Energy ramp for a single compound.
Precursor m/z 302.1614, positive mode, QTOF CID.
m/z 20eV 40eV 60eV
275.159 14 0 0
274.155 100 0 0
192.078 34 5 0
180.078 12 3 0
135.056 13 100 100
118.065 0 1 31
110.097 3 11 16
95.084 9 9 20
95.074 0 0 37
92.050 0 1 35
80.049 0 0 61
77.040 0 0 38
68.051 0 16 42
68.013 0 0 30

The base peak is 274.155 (C15H20N3O2+) when the collision energy is low and 135.056 (C7H7N2O+) when it is high.
{"adduct": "[M+H]+", "fragments": "274.155 C15H20N3O2+; 192.078 C9H10N3O2+; 180.078 C8H10N3O2+; 135.056 C7H7N2O+; 118.065 C8H8N+; 110.097 C7H12N+; 95.084 C7H11+; 95.074 C6H9N+", "formula": "C15H19N5O2", "smiles": "CC1(C2CCN(C(=O)c3cc(=O)[nH]c(C4CC4)n3)CC2)N=N1"}
